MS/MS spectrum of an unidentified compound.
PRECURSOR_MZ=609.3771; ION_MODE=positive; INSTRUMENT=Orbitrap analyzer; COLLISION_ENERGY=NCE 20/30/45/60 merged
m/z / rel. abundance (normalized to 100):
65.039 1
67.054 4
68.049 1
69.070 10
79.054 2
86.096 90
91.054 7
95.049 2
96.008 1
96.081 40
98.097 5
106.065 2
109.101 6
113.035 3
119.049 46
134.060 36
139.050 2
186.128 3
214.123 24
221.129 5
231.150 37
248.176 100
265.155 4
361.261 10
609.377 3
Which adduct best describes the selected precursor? [M+H]+. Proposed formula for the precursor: C33H49N6O5+. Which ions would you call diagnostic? 91.054 = benzyl/tropylium; 86.096 = leucine/isoleucine immonium. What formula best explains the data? C33H48N6O5. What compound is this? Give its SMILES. CCC(C)C(NC(=O)C(CC1CCCCC1)NC(=O)c1ccno1)C(=O)NCc1cccc(C(=O)N2CCC(CN)CC2)c1.
